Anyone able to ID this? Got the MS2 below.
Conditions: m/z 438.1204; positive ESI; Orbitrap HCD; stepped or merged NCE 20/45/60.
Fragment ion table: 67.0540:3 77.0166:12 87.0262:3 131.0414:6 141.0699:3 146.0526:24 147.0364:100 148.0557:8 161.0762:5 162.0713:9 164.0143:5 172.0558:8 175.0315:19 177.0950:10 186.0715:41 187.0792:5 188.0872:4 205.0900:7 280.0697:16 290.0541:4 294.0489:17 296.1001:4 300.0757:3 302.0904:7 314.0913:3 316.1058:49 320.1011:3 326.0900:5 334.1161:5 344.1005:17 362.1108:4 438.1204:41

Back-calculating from [M+H]+, 438.1204 - 1.0073 yields a neutral mass of 437.1131 Da.
122 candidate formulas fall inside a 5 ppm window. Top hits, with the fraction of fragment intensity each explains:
C19H18F3N5O2S -0.5 ppm, 100%
C14H24N5O7PS -0.6 ppm, 91%
C10H20F4N9O2PS -0.7 ppm, 96%
C11H20ClF4N9OS -1.1 ppm, 93%
Fragments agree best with C19H18F3N5O2S, which has 12 rings plus double bonds and a -0.5 ppm error.
Assign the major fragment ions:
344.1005 C18H13F3N3O+, loss of CH6N2OS
316.1058 C17H13F3N3+, loss of C2H6N2O2S
280.0697 C13H9F3N3O+, loss of C6H10N2OS
186.0715 C12H9FN+, loss of C7H10F2N4O2S
146.0526 C5H6F2N3+, loss of C14H13FN2O2S
Which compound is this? Elenbecestat, C19H18F3N5O2S, SMILES c1cc(F)c(C23COC(C)C2CSC(N)=N3)cc1NC(=O)c1cnc(C(F)F)cn1.
